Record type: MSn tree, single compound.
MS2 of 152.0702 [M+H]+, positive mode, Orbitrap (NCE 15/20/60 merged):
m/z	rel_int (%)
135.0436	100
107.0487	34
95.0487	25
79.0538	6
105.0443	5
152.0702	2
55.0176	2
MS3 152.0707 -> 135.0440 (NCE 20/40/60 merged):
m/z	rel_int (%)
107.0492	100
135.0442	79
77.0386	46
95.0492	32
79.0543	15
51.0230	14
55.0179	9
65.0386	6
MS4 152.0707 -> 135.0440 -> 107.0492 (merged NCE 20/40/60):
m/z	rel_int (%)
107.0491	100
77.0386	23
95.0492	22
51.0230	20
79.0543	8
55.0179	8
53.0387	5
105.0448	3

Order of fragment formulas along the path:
C8H10NO2+ -(H3N)-> C8H7O2+ -(CO)-> C7H7O+
Question: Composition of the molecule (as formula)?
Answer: C8H9NO2
Question: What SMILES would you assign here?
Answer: NCc1ccc(C(=O)O)cc1
Question: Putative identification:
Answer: 4-(Aminomethyl)benzoic acid
